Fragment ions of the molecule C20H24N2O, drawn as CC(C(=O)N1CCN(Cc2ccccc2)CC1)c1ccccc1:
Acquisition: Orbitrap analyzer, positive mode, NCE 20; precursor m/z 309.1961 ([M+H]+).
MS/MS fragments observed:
# abundant
177.139 [C11H17N2+]	309.197 [C20H25N2O+]
# less abundant
87.092 [C4H11N2+]	91.054 [C7H7+]	105.070 [C8H9+]	266.154 [C18H20NO+]
# low abundance
85.076 [C4H9N2+]	175.123 [C11H15N2+]	195.117	217.134 [C13H17N2O+]
